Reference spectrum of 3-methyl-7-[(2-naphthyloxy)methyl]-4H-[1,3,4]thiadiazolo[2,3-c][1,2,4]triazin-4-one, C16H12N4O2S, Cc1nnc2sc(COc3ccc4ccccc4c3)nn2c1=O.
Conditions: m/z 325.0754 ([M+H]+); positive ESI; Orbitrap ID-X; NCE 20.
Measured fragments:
strong (>30%): 144.0570 182.0258 182.0602 325.0751
medium (5-30%): 144.0226 297.0808
weak (<5%): 154.0309 157.0648 214.0332
